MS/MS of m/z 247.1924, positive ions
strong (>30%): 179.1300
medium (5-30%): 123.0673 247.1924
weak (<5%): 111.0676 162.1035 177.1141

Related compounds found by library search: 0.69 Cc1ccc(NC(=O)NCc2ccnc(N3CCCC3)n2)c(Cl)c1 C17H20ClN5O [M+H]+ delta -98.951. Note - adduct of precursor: [M+H]+. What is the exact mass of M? 246.1844. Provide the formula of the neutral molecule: C14H22N4. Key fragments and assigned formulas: 179.1300 C9H15N4+; 177.1141 C9H13N4+; 162.1035 C9H12N3+; 123.0673 C5H7N4+. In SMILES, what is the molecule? c1cc(N2CCCCC2)nc(NC2CCCC2)n1. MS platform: Bruker timsTOF Pro 2. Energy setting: 40 eV. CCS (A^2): 162.8.
